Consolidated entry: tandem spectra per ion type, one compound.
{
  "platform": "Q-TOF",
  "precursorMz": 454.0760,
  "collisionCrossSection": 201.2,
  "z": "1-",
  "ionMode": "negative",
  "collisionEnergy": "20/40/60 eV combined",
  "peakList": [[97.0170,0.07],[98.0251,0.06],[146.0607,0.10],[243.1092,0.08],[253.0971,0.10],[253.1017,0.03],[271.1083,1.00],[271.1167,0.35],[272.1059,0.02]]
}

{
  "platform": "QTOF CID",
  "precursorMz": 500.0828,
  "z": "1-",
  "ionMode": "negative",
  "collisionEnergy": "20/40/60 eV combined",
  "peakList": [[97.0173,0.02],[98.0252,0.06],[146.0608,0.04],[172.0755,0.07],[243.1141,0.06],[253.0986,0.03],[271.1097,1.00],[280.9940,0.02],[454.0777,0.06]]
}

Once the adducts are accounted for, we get 455.0833 from 454.0760 as [M-H]-; 455.0846 from 500.0828 as [M+HCOO]-.
Write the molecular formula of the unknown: C22H22BrN3O3. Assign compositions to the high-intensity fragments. from the [M+HCOO]- precursor, 454.0777 C22H21BrN3O3-; 271.1097 C15H15N2O3-; 243.1141 C14H15N2O2-; 172.0755 C11H10NO-; 98.0252 C4H4NO2-. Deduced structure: CC(NC(=O)C1CC(=O)N(c2ccccc2Br)C1)c1ccc2c(c1)CCC(=O)N2.
